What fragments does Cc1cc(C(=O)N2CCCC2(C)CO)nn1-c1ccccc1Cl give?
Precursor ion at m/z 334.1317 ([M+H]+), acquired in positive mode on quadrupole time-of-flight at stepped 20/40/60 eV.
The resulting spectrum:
98.0970 4 C6H12N+
150.0110 3
155.0611 15 C10H7N2+
156.0686 10 C10H8N2+
176.0146 3
219.0331 100 C11H8ClN2O+
248.0587 4 C12H11ClN3O+
316.1219 30 C17H19ClN3O+
334.1321 14 C17H21ClN3O2+
Ion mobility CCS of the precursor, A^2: 179.4
